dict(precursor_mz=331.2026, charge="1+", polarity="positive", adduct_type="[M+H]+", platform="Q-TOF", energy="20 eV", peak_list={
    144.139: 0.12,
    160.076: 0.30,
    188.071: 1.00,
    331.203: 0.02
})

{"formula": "C19H26N2O3", "groups": "amide; lactam; methoxy; benzene ring", "smiles": "COCC1CCCCN(C(=O)CN2CCc3ccccc3C2=O)C1", "name": "2-{2-[3-(methoxymethyl)azepan-1-yl]-2-oxoethyl}-1,2,3,4-tetrahydroisoquinolin-1-one"}
